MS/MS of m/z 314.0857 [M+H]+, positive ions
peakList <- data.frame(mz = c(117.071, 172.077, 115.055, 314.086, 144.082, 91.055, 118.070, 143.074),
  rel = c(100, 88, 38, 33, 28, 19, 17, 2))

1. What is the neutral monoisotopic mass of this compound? 313.0773
2. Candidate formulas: C7H11ClF3N9 (+2.0 ppm), C9H17ClFN5O2S (+2.8 ppm), C17H15NO3S (+3.7 ppm); 49 CHNOPSFCl formulas within 10 ppm
3. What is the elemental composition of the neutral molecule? C17H15NO3S
4. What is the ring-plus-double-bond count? 11
5. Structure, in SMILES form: Cc1ccc(-c2nc(CS(=O)(=O)c3ccccc3)co2)cc1
6. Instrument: Bruker timsTOF Pro 2
7. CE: stepped 20/40/60 eV
